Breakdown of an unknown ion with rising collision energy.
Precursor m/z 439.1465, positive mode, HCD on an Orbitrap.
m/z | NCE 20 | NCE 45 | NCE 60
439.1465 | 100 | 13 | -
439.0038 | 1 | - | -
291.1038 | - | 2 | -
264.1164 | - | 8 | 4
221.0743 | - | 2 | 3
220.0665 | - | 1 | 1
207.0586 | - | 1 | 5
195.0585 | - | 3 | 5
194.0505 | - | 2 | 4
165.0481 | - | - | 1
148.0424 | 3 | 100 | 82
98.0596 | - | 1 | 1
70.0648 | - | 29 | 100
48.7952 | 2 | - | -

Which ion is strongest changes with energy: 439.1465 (C19H27N4O4S2+) at the low end, 70.0648 (C4H8N+) at the high end.
ADDUCT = [M+H]+
FORMULA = C19H26N4O4S2
SMILES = COc1ccc(C)c2sc(N3CCN(C(=O)C4CCCN4S(C)(=O)=O)CC3)nc12
